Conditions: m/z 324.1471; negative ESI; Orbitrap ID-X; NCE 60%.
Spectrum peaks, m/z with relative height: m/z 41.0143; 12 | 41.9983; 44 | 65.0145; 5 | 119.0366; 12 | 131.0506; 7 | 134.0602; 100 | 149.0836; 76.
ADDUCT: [M-H]-
NEUTRAL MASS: 325.1539
PRECURSOR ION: C17H18N5O2-
FRAGMENTS: 149.0836 C7H9N4-; 131.0506 C9H7O-; 119.0366 C5H3N4-; 41.9983 CNO-
DIAGNOSTIC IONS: 41.9983 = cyanate
FORMULA: C17H19N5O2
RDBE: 11
GROUPS: amide, phenol, benzene ring, pyrazole
SMILES: c1(CC)nn(C)c2n[nH]c(NC(=O)C3CCc4cccc(O)c43)c12
NAME: N-{4-ethyl-6-methyl-1H,6H-[1,2]diazolo[3,4-c]pyrazol-3-yl}-7-hydroxy-2,3-dihydro-1H-indene-1-carboxamide
